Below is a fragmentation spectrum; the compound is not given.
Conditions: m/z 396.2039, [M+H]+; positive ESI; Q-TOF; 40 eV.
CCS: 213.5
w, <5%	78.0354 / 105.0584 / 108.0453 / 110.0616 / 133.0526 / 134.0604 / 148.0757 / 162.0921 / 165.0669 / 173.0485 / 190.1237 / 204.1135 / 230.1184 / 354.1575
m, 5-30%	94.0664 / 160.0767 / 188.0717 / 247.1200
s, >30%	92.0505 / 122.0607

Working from [M+H]+: M = 396.2039 - 1.0073 = 395.1966 Da.
Accurate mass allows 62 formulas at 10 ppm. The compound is C21H25N5O3 (+2.2 ppm, 12 rings plus double bonds).
Breaking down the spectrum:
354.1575 C18H20N5O3+, loss of propene (C3H6)
247.1200 C12H15N4O2+, loss of C9H11NO
204.1135 C11H14N3O+, loss of C10H12N2O2
165.0669 C8H9N2O2+, loss of C13H17N3O
122.0607 C7H8NO+, loss of C14H18N4O2
110.0616 C6H8NO+, loss of C15H18N4O2
94.0664 C6H8N+, loss of C15H18N4O3
92.0505 C6H6N+, loss of C15H20N4O3
Structure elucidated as CCc1c(C(=O)NCc2cccnc2OC)nnn1-c1ccc(OC(C)C)cc1; its formula is C21H25N5O3.
